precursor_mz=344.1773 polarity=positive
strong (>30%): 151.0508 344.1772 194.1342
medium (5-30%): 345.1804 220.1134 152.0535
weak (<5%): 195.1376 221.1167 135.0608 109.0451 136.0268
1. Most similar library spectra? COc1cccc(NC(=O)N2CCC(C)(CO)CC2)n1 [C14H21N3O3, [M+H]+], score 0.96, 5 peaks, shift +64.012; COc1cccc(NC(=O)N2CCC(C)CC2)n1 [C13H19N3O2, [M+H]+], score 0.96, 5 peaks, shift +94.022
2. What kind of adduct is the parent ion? [M+H]+
3. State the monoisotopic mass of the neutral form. 343.1696
4. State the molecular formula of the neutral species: C19H22FN3O2
5. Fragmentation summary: 220.1134 C13H15FNO+; 194.1342 C12H17FN+; 151.0508 C7H7N2O2+
6. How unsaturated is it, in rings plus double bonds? 10
7. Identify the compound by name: 4-[(3-fluorophenyl)methyl]-N-(2-methoxypyridin-3-yl)piperidine-1-carboxamide
8. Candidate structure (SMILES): COc1ncccc1NC(=O)N1CCC(Cc2cccc(F)c2)CC1
9. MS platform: Bruker timsTOF Pro 2
10. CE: 20 eV
11. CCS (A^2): 191.9
